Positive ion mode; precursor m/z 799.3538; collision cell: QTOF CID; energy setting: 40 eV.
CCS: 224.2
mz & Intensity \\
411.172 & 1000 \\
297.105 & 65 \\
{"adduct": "[2M+Na]+", "formula": "C21H28N2O3S"}
